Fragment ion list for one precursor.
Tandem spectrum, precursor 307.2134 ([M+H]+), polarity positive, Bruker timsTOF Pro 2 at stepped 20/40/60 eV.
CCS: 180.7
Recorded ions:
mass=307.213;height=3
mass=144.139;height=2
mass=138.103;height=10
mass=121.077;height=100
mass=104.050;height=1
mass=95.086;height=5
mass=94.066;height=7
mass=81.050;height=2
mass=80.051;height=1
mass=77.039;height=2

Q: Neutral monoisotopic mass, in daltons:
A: 306.2056
Q: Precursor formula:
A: C16H27N4O2+
Q: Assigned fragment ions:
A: 138.103 C7H12N3+, 121.077 C7H9N2+, 95.086 C7H11+, 94.066 C6H8N+
Q: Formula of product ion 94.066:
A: C6H8N+
Q: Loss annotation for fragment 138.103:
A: C9H15NO2
Q: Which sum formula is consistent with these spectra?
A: C16H26N4O2
Q: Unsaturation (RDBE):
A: 6
Q: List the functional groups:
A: methoxy; urea; pyrazole
Q: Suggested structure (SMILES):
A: COCC1CCC(NC(=O)NC2CCCc3cn[nH]c32)CC1
